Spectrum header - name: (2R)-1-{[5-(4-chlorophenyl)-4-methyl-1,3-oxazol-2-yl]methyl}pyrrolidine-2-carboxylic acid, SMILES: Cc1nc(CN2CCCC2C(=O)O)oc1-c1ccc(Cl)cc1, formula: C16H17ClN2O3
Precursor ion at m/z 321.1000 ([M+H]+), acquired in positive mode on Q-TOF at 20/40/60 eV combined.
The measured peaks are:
strong (>30%): 137.0161 206.0376
medium (5-30%): 101.0393 102.0471 128.0715
weak (<5%): 100.0766 321.1004
CCS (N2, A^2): 177.5
